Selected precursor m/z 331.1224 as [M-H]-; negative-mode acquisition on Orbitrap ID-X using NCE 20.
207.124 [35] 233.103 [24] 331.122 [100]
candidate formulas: C16H20N4O2S (-3.1 ppm), C17H26Cl2O2 (-3.9 ppm), C13H22Cl2N6 (+4.1 ppm); 30 CHNOPSFCl formulas within 5 ppm
formula: C16H20N4O2S
fragments: 233.103 C11H13N4O2-; 207.124 C10H15N4O-
smiles: Cc1cc(=O)nc(N2CCC(NC(=O)Cc3cccs3)CC2)[nH]1
